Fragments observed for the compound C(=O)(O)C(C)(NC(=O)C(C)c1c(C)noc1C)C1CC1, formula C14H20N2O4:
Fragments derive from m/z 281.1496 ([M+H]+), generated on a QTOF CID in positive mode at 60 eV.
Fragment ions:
strong (>30%): 82.065 [C5H8N+] 110.060 [C6H8NO+]
medium (5-30%): 124.075 [C7H10NO+] 67.054 [C5H7+] 80.049 [C5H6N+] 68.049 [C4H6N+] 84.081 [C5H10N+] 67.043 [C4H5N+] 77.038 [C6H5+] 81.057 [C5H7N+] 65.038 [C5H5+] 69.034 [C4H5O+]
Collision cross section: 166.6
